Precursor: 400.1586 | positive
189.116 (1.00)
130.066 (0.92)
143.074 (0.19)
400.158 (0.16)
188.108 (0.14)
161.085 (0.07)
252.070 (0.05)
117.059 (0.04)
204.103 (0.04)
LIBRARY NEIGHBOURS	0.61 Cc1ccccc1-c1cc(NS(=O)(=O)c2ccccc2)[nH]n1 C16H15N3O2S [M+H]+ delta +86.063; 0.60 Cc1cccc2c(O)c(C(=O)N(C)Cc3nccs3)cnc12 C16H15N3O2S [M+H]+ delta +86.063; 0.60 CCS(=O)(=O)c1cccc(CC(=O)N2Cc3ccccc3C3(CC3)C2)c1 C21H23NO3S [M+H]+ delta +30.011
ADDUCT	[M+H]+
CANDIDATE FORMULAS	C13H24F6N3O2P (+0.7 ppm), C20H19F2N5O2 (+1.6 ppm), C22H25NO4S (+2.2 ppm), C12H23F2N7O4S (+3.2 ppm), C19H21N5O5 (-7.4 ppm); 115 CHNOPSFCl formulas within 10 ppm
FORMULA	C22H25NO4S
FRAGMENTS	189.116 C12H15NO+; 188.108 C12H14NO+; 161.085 C10H11NO+; 143.074 C10H9N+; 130.066 C9H8N+
GROUPS	aniline nitrogen; sulfonamide; benzene ring
SMILES	CC1(C)Cc2cccc(S(=O)(=O)N3CC4(CCOCC4)c4ccccc43)c2O1
INSTRUMENT	Bruker timsTOF Pro 2
COLLISION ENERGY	stepped 20/40/60 eV
CCS	188.7
